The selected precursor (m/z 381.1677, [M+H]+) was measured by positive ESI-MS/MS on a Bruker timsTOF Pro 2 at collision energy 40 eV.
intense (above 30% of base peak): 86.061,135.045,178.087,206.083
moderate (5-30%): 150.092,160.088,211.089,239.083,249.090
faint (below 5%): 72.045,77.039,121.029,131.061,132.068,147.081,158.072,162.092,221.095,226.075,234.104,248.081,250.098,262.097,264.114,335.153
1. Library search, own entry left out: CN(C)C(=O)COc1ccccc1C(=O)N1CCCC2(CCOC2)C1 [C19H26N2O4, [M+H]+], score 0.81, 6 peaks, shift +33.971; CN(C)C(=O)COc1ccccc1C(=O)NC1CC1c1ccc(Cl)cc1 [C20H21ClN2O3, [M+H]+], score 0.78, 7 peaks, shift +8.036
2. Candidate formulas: C12H25F4N4O3P (+1.0 ppm), C19H20N6O3 (+1.9 ppm), C12H28F3N4O2PS (-4.9 ppm), C13H25ClN6O5 (+7.7 ppm), C11H27ClF2N6O2S (+8.3 ppm); 100 CHNOPSFCl formulas within 10 ppm
3. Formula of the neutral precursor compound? C19H20N6O3
4. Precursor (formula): C19H21N6O3+
5. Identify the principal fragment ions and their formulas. 206.083 C11H12NO3+, 178.087 C10H12NO2+, 150.092 C9H12NO+, 135.045 C8H7O2+, 86.061 C4H8NO+
6. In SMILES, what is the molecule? Cc1nnnn1-c1cccc(NC(=O)c2ccccc2OCC(=O)N(C)C)c1
